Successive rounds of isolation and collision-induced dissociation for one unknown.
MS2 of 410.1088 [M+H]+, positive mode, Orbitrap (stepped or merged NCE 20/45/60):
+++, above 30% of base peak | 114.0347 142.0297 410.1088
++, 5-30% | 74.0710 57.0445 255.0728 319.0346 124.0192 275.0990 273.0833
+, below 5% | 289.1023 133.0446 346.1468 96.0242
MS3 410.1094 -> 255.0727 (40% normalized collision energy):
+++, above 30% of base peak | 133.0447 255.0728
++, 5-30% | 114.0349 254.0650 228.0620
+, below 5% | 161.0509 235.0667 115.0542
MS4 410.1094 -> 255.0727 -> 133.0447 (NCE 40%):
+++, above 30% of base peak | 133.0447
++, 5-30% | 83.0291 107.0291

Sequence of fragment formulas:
C17H18F2N5O3S+ -(C2H9N3O3S)-> C15H9F2N2+ -(C6H3FN2)-> C9H6F+
1. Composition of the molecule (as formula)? C17H17F2N5O3S
2. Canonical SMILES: CN1C(N)=NC(C)(c2cc(NC(=O)c3ccc(F)cn3)ccc2F)CS1(=O)=O
3. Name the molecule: Verubecestat
